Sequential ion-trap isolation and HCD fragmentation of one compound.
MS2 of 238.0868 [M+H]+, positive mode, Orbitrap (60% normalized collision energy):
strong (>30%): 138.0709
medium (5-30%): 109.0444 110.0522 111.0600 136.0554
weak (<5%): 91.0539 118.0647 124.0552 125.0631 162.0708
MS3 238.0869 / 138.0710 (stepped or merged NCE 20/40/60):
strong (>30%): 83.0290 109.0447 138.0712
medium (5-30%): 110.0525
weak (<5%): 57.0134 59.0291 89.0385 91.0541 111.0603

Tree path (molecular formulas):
C12H13FNO3+, minus C4H4O3 gives C8H9FN+
{"formula": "C12H12FNO3", "smiles": "Cc1cc(N2CC(C(=O)O)CC2=O)ccc1F", "name": "1-(4-fluoro-3-methylphenyl)-5-oxopyrrolidine-3-carboxylic acid"}
